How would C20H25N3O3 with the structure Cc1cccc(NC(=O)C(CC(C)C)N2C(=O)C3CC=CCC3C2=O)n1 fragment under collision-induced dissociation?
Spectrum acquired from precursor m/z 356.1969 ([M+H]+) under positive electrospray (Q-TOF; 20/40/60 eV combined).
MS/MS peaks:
**Major** 81.070 [C6H9+] 152.071 [C8H10NO2+] 220.134 [C13H18NO2+] 356.197 [C20H26N3O3+]
**Moderate** 79.054 [C6H7+] 109.076 [C6H9N2+] 164.071 [C9H10NO2+] 178.087 [C10H12NO2+]
